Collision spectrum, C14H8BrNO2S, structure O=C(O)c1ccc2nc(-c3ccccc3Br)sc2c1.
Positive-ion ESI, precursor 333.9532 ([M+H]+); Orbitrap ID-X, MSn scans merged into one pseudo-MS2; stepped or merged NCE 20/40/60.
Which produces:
m/z 63.0228 (I 10) m/z 65.0384 (I 9) m/z 77.0385 (I 4)[C6H5+]
m/z 106.9949 (I 13) m/z 108.0027 (I 12) m/z 109.0104 (I 20)
m/z 139.0542 (I 23) m/z 140.0494 (I 9) m/z 166.0651 (I 20)
m/z 177.0573 (I 9) m/z 183.0263 (I 18) m/z 184.0215 (I 10)
m/z 202.0321 (I 5) m/z 209.0293 (I 51)[C13H7NS+] m/z 210.0371 (I 88)[C13H8NS+]
m/z 211.0449 (I 29)[C13H9NS+] m/z 238.0319 (I 67)[C14H8NOS+] m/z 255.0345 (I 56)[C14H9NO2S+]
m/z 333.9528 (I 100)[C14H9BrNO2S+]
